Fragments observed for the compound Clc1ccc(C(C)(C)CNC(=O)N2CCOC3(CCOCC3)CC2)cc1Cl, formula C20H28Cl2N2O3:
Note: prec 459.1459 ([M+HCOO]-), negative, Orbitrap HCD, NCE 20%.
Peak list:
44.9977 (rel. int. 100) 170.1180 (rel. int. 12)(C9H16NO2-) 413.1402 (rel. int. 8)(C20H27Cl2N2O3-)
